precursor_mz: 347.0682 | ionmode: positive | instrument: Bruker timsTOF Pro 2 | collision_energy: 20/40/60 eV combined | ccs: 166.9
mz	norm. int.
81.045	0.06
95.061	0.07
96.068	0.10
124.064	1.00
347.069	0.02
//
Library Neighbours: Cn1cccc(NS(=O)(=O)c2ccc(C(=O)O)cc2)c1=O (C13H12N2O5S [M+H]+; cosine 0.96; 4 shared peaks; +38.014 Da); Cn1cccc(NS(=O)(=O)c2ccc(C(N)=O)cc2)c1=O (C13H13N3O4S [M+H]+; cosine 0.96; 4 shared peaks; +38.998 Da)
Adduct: [M+H]+
Formula: C14H13F3N2O3S
Precursor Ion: C14H14F3N2O3S+
Smiles: Cc1ccc(C(F)(F)F)cc1S(=O)(=O)Nc1cccn(C)c1=O
